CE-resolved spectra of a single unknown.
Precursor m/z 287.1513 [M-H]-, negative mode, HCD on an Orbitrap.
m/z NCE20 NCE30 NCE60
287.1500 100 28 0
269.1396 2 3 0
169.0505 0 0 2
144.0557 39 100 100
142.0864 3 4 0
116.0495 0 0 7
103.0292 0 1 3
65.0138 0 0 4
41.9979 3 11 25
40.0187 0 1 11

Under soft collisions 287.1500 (C15H19N4O2-) leads; under hard collisions 144.0557 (C8H6N3-) leads.
Question: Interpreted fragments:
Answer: 144.0557 C8H6N3-; 41.9979 CNO-; 40.0187 C2H2N-
Question: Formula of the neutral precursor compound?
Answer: C15H20N4O2
Question: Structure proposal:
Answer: CCC(C)C(CO)NC(=O)c1cc(-c2ccccn2)n[nH]1
